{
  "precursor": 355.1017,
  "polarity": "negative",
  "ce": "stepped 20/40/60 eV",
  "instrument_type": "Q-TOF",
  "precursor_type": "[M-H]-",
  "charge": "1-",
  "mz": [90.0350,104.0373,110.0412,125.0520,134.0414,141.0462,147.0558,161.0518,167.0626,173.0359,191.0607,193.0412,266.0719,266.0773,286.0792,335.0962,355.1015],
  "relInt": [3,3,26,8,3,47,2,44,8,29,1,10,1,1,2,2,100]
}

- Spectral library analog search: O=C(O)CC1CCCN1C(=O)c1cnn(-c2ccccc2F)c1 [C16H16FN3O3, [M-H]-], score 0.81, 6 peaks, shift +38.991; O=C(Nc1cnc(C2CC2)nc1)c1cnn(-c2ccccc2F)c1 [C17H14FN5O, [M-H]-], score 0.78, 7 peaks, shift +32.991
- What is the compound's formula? C18H14F2N4O2
- Major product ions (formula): 173.0359 C9H5N2O2-, 161.0518 C9H6FN2-, 141.0462 C9H5N2-, 125.0520 C6H6FN2-, 110.0412 C6H5FN-
- Functional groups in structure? amide; benzene ring; pyrazole; aryl fluoride
- Title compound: N-(3-acetamido-4-fluorophenyl)-1-(2-fluorophenyl)-1H-pyrazole-4-carboxamide
- Canonical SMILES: CC(=O)Nc1cc(NC(=O)c2cnn(-c3ccccc3F)c2)ccc1F
